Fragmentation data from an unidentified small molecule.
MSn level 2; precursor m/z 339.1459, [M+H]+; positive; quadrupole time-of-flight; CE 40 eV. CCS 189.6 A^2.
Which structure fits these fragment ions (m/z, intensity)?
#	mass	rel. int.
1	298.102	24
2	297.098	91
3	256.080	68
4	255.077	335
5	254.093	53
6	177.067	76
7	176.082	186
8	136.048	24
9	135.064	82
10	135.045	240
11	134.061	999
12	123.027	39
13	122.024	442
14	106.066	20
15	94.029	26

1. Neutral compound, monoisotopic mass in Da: 338.1379
2. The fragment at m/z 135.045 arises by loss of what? C10H12N4O
3. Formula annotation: C18H18N4O3
4. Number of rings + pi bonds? 12
5. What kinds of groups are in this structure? amide, benzene ring, pyridine
6. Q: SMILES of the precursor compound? Cc1cc(-c2nnco2)ccc1NC(=O)c1ccc(OC(C)C)nc1
